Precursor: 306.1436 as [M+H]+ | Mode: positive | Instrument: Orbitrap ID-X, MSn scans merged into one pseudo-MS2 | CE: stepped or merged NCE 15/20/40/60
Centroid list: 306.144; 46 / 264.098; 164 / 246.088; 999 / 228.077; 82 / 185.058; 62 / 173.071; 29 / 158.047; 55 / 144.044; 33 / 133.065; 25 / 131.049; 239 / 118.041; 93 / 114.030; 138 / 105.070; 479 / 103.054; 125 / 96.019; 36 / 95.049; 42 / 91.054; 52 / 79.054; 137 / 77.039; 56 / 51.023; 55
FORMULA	C15H19N3O4
SMILES	COc1ccccc1C(O)Cn1cnc(C(=O)OC(C)C)n1
